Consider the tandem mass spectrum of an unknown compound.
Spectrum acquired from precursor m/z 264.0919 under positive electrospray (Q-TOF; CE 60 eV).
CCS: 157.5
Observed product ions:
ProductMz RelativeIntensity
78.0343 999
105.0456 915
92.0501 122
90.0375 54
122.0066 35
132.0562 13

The [M+H]+ assignment implies a neutral mass of 264.0919 - 1.0073 = 263.0846 Da.
19 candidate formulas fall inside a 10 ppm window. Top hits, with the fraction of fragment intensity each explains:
C11H13N5OS +2.1 ppm, 100%
C8H14FN5O2S -2.3 ppm, 99%
C9H18N3O2PS -4.2 ppm, 99%
Coverage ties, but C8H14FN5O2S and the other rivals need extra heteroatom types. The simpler C11H13N5OS is right (+2.1 ppm; RDBE 8).
Fragment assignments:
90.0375 C3H8NS+, loss of C8H6N4O
78.0343 C5H4N+, loss of C6H10N4OS
Pieces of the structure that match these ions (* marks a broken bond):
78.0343 *c1ccccn1
Structure: CN(C)C(=O)CSc1n[nH]c(-c2ccccn2)n1 (C11H13N5OS).
